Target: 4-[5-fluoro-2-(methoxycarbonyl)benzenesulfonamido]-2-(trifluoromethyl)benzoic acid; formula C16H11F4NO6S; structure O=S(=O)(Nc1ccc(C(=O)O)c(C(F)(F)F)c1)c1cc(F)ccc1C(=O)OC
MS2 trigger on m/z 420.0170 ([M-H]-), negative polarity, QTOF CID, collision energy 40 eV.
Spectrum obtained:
strong (>30%): 160.0375 183.0138 184.0219 203.0200 204.0271 228.0276 252.0455 256.0223 260.0345 280.0402 288.0486 312.0668 336.0512 376.0278 400.0122 420.0190
Ion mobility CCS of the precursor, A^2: 181.8
